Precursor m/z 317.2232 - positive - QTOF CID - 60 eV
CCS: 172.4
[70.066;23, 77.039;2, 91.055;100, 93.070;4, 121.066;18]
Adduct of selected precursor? [M+H]+. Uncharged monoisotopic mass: 316.2151. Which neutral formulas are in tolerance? C12H28N8S (+0.5 ppm), C16H29FN2O3 (-0.9 ppm), C19H28N2O2 (+2.7 ppm), C18H33ClO2 (-3.1 ppm), C16H29F5 (-9.5 ppm); 12 CHNOPSFCl formulas within 10 ppm. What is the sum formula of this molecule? C19H28N2O2. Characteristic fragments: 77.039 = phenyl. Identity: 4-({[1-(2-methoxyphenyl)cyclopentyl]methyl}amino)azepan-2-one. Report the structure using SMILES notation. COc1ccccc1C1(CNC2CCCNC(=O)C2)CCCC1.
